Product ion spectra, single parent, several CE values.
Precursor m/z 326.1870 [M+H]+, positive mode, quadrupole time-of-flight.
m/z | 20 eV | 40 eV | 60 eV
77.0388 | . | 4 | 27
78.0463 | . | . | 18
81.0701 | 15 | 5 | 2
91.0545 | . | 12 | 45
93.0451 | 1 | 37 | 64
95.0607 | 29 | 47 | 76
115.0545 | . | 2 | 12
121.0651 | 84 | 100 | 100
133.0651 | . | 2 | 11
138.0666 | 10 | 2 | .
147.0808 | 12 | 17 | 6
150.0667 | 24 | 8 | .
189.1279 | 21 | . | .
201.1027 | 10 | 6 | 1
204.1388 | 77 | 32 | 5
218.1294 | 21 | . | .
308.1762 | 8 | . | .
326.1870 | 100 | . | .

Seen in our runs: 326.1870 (C19H24N3O2+) tops the low-energy scan, 121.0651 (C8H9O+) tops the high-energy scan.
Can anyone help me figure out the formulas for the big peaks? 218.1294 C12H16N3O+; 204.1388 C13H18NO+; 201.1027 C12H13N2O+; 189.1279 C13H17O+; 150.0667 C7H8N3O+; 147.0808 C10H11O+; 133.0651 C9H9O+; 121.0651 C8H9O+. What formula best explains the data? C19H23N3O2. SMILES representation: COc1ccc(C2CCCCCN2C(=O)c2ccnc(C)n2)cc1.
